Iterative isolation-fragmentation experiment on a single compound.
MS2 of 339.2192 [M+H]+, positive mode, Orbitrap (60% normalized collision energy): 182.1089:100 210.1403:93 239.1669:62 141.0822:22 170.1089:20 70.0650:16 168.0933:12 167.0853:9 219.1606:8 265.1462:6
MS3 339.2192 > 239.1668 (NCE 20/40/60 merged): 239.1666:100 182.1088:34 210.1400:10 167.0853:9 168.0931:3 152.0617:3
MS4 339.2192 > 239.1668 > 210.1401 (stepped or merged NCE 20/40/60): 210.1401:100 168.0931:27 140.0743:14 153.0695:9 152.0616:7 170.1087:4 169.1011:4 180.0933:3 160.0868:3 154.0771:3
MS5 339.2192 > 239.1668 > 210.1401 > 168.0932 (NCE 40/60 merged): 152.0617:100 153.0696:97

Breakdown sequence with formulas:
C17H28FN4O2+ -(C5H8O2)-> C12H20FN4+ -(CH3N)-> C11H17FN3+ -(C3H6)-> C8H11FN3+
FORMULA: C17H27FN4O2
SMILES: CC(C)c1ncnc(N(C)CC2CN(C(=O)OC(C)(C)C)C2)c1F
